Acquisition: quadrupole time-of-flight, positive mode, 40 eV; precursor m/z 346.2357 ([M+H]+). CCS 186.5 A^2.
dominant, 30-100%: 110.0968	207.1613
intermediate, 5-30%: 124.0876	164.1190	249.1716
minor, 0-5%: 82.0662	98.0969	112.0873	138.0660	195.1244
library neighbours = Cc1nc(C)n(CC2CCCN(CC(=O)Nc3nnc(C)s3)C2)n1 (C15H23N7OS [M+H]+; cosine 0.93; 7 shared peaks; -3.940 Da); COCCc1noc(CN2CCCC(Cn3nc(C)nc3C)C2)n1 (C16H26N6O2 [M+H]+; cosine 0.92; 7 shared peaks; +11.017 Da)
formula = C17H27N7O
fragments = 249.1716 C13H21N4O+; 207.1613 C11H19N4+; 164.1190 C9H14N3+; 124.0876 C6H10N3+; 110.0968 C7H12N+
smiles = N(C(=O)CN1CCCC(Cn2nc(C)nc2C)C1)c1cc(C)nn1C
